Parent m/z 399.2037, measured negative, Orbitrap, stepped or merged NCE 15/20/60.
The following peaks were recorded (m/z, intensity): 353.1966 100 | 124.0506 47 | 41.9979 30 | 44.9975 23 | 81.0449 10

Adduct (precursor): [M+HCOO]-
What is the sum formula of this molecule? C20H26N4O2
What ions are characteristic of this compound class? 41.9979 = cyanate
Report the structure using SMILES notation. C1CCCN1C1CN(C(=O)c2cc(C)[nH]n2)CCC1(O)c1ccccc1
What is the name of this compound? 1-(3-METHYL-1H-PYRAZOLE-5-CARBONYL)-4-PHENYL-3-(PYRROLIDIN-1-YL)PIPERIDIN-4-OL
